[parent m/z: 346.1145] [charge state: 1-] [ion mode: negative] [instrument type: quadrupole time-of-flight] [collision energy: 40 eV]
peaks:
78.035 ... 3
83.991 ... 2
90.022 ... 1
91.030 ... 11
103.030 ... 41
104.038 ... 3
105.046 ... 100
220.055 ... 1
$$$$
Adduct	[M-H]-
Neutral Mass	347.1216
Precursor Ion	C16H17FN5OS-
Fragments	105.046 C6H5N2-; 103.030 C6H3N2-; 91.030 C5H3N2-
Formula	C16H18FN5OS
Rdbe	10
Groups	amide, tertiary amine, nitrile, pyrrolidine, thiazole
Smiles	Cn1cc(C#N)cc1C(=O)NCC1CC(F)CN1Cc1nccs1
